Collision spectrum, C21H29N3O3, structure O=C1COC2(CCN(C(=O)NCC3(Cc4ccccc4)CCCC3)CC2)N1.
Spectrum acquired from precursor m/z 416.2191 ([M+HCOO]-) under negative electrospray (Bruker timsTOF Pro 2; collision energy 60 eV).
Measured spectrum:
[
68.0511|5 (C4H6N-)
96.0460|66 (C5H6NO-)
97.0778|37 (C5H9N2-)
108.0440|5 (C6H6NO-)
126.0557|22 (C6H8NO2-)
155.0830|100 (C7H11N2O2-)
]
